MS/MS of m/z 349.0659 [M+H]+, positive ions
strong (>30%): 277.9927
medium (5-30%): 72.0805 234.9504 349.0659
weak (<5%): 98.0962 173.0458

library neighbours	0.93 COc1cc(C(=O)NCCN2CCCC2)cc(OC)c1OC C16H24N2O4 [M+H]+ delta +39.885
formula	C15H17BrN4O
fragments	277.9927 C11H9BrN3O+, 234.9504 C9H4BrN2O+, 72.0805 C4H10N+
neutral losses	C4H9N (pyrrolidine) to 277.9927
groups	amide; tertiary amine; benzene ring; pyrrolidine; aryl bromide
smiles	O=C(NCCN1CCCC1)c1cc(Br)c2nccnc2c1
name	8-bromo-N-[2-(pyrrolidin-1-yl)ethyl]quinoxaline-6-carboxamide
instrument	Orbitrap ID-X
collision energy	NCE 30
